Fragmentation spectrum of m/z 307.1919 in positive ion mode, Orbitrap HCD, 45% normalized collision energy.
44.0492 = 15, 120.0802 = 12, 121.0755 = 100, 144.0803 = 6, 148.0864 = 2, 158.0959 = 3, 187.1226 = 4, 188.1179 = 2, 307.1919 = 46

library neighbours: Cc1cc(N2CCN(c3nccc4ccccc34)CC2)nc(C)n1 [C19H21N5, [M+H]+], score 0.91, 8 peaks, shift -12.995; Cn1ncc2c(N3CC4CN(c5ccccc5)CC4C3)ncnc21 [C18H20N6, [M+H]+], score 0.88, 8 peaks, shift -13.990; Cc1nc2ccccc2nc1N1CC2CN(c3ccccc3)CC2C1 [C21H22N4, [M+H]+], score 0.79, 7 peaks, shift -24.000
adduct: [M+H]+
formula: C19H22N4
rdbe: 11
groups: aniline nitrogen; benzene ring; pyrrolidine; pyrimidine
smiles: c1ccc(N2CC3CN(c4cc(C5CC5)ncn4)CC3C2)cc1
